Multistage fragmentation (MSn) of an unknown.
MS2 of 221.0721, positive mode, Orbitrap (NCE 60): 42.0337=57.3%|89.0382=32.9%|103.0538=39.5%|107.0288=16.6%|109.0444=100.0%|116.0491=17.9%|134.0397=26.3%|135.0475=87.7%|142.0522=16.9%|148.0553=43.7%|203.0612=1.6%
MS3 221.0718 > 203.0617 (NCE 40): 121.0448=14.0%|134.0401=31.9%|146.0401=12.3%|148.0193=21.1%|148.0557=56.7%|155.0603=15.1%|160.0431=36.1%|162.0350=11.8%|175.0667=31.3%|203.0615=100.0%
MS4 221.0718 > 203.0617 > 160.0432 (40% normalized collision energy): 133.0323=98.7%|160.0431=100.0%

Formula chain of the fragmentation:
C11H10FN2O2+ -(H2O)-> C11H8FN2O+ -(C2H3O)-> C9H5FN2+
Adduct: [M+H]+. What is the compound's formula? C11H9FN2O2. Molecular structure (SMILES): Cn1cc(-c2ccc(F)c(C(=O)O)c2)cn1.
